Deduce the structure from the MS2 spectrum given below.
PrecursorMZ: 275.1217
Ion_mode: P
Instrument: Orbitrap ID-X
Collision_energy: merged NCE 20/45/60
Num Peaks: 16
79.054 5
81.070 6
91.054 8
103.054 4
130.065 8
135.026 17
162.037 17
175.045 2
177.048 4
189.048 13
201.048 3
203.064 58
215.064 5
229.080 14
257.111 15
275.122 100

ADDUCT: [M+H]+
NEUTRAL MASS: 274.1140
FRAGMENTS: 257.111 C15H17N2S+; 229.080 C13H13N2S+; 203.064 C11H11N2S+; 189.048 C10H9N2S+; 162.037 C9H8NS+
FORMULA: C15H18N2OS
RDBE: 8
SMILES: OC1CCCN(c2ncc(-c3ccccc3)s2)CC1
